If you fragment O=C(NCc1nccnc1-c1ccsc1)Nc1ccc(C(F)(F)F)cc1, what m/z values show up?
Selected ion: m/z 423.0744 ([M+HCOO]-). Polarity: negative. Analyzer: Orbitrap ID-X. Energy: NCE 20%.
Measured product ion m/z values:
# >30%
160.037; 216.023
# 5-30%
190.044; 377.068
